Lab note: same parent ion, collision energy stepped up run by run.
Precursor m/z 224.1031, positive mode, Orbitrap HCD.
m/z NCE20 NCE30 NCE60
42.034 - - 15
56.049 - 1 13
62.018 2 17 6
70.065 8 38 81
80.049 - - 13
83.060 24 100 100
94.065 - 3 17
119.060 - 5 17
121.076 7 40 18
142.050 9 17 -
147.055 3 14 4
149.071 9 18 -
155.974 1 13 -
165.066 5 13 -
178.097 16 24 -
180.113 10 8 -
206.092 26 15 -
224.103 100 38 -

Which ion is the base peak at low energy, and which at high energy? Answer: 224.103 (C10H14N3O3+) and 83.060 (C4H7N2+), respectively.
What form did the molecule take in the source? [M+H]+
Which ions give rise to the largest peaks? 206.092 C10H12N3O2+, 180.113 C9H14N3O+, 178.097 C9H12N3O+, 165.066 C8H9N2O2+, 149.071 C8H9N2O+, 147.055 C8H7N2O+, 142.050 C6H8NO3+, 121.076 C7H9N2+
Formula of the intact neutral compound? C10H13N3O3
Report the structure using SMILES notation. CN1C(=O)CC(C(=O)O)C1c1ccnn1C
